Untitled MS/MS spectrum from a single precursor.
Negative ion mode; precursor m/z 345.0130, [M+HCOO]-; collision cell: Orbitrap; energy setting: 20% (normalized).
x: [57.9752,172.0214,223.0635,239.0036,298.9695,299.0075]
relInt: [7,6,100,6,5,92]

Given [M+HCOO]-, one obtains M = 345.0130 - 44.9982 = 300.0148 Da.
40 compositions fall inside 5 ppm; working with C12H13ClN2OS2 (-3.3 ppm; RDBE 7).
So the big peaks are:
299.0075 C12H12ClN2OS2-, loss of formic acid from the adduct (CH2O2)
239.0036 C10H8ClN2OS-, loss of C3H6O2S
57.9752 CNS-, loss of C12H14ClNO3S
Confirmed: O=C(CCSC1=NCCS1)Nc1ccc(Cl)cc1 (C12H13ClN2OS2).
